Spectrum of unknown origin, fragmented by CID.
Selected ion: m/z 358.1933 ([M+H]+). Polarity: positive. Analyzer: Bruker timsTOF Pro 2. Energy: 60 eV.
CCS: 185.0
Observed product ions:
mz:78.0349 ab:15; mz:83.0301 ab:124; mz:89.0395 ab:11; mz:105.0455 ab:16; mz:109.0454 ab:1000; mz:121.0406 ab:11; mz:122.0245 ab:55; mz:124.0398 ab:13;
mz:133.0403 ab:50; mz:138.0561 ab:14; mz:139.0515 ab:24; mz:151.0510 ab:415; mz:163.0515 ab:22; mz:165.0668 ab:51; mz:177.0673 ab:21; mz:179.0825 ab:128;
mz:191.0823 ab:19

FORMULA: C20H24FN3O2
GROUPS: ester; tertiary amine; aniline nitrogen; benzene ring; pyridine; aryl fluoride
SMILES: CCOC(=O)c1ccc(N2CCCN(Cc3ccc(F)cc3)CC2)nc1
